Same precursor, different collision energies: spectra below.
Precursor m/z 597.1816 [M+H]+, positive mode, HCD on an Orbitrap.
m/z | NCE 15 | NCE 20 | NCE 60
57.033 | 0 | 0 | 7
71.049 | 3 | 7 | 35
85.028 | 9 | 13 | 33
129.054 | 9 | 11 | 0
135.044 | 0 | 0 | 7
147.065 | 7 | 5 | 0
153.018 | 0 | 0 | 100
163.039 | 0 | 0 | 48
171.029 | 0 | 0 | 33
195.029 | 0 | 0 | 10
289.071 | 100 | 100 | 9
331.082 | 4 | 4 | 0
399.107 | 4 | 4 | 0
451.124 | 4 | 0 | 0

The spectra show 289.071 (C15H13O6+) as the strongest signal at low energy, with 153.018 (C7H5O4+) taking its place at high energy.
formula	C27H32O15
class	Phenylpropanoids and polyketides / Flavonoids
np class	Shikimates and Phenylpropanoids / Flavonoids / Flavanones
smiles	CC1OC(OC2C(Oc3cc(O)c4c(c3)OC(c3ccc(O)c(O)c3)CC4=O)OC(CO)C(O)C2O)C(O)C(O)C1O
name	Neoeriocitrin
main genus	Citrus
